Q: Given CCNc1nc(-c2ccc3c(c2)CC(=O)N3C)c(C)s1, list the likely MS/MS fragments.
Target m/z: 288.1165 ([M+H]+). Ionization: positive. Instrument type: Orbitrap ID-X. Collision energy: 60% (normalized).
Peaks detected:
High [30-100%]: [61.0108 185.0846 188.0540 [C11H10NS+] 199.0877 203.0411 216.0493 [C12H10NOS+] 217.0569 [C12H11NOS+] 226.0990 258.0711 [C13H12N3OS+] 259.0790 [C13H13N3OS+]]
